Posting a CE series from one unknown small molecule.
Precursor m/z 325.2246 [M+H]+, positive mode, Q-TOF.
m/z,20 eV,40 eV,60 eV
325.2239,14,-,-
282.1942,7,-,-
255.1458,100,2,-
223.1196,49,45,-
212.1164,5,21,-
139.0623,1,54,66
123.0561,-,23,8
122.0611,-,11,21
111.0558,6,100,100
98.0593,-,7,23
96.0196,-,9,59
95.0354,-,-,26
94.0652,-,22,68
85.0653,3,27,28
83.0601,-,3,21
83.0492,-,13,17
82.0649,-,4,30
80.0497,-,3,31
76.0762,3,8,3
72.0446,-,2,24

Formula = C16H28N4O3
Smiles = CCC(CC)N(CCOC)C(=O)c1cn(C2CCOCC2)nn1
Name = N-(2-methoxyethyl)-1-(oxan-4-yl)-N-(pentan-3-yl)-1H-1,2,3-triazole-4-carboxamide
